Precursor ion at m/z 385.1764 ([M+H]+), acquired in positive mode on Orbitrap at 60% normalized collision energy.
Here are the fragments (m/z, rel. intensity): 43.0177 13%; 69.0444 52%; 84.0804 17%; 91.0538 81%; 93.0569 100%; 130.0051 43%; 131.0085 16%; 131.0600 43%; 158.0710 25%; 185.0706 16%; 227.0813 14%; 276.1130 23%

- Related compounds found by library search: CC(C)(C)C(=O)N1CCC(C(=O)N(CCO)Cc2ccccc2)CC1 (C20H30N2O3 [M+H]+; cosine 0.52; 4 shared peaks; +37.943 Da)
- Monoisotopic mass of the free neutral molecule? 384.1699
- what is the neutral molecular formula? C22H20N6O
- What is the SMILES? Cc1nc(Nc2ccc(NC(=O)Cc3ccccc3)cc2)cc(-n2ccnc2)n1
